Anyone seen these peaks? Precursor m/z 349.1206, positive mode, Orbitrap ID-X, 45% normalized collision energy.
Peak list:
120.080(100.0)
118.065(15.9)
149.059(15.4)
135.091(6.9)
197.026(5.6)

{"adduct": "[M+H]+", "formula": "C17H20N2O4S", "precursor_ion": "C17H21N2O4S+", "smiles": "CCc1cccnc1CNS(=O)(=O)c1cc(C(=O)O)cc(C)c1C"}
